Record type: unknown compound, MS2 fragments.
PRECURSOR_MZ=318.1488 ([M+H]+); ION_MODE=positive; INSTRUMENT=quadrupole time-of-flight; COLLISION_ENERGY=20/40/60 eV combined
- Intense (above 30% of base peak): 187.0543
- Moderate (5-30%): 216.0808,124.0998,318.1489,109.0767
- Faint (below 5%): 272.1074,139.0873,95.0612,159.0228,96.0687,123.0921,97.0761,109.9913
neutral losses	C2H6O (ethanol) to 272.1074
formula	C13H23N3O4S
smiles	CCOC(=O)C(C)CNS(=O)(=O)c1c(C)nn(CC)c1C
name	ethyl 3-(1-ethyl-3,5-dimethyl-1H-pyrazole-4-sulfonamido)-2-methylpropanoate
